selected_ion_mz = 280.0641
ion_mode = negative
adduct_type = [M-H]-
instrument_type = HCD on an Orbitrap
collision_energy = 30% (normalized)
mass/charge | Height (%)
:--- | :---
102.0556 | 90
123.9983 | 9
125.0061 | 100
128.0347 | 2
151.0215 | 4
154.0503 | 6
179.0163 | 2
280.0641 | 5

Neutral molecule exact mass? 281.0722
Elemental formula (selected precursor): C13H14NO4S-
What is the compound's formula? C13H15NO4S
Which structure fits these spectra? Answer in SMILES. CC(C)(NC(=O)C1CSc2ccccc2O1)C(=O)O
